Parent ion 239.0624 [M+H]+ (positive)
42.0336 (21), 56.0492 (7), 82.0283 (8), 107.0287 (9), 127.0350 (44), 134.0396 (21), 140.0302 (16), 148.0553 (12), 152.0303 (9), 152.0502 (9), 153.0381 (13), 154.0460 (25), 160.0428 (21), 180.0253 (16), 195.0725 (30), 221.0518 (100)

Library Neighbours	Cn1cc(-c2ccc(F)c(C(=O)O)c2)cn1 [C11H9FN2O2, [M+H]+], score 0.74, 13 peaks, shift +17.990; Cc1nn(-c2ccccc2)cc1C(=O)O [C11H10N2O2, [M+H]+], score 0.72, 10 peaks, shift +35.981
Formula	C11H8F2N2O2
Smiles	Cn1cc(C(=O)O)c(-c2ccc(F)cc2F)n1
Instrument	Orbitrap ID-X
Collision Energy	45% (normalized)
